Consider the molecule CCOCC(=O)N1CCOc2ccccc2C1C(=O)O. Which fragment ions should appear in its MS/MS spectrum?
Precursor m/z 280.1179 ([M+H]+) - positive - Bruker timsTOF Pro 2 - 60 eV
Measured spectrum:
mz,intensity
148.076,100
131.051,61
103.055,41
77.039,35
91.054,33
133.055,32
105.033,29
120.046,28
121.029,24
130.089,19
79.055,15
120.081,12
